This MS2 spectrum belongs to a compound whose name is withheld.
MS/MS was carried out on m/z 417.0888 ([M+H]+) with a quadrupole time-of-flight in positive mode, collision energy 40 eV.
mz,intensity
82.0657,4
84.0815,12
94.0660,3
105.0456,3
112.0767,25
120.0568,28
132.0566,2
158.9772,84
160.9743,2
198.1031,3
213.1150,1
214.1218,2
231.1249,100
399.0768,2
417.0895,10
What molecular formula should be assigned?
C20H18Cl2N4O2
List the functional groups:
amide; benzene ring; pyridine; piperidine; aryl chloride
SMILES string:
O=C(Cc1c(Cl)cccc1Cl)N1CCC(c2nc(-c3ccccn3)no2)CC1
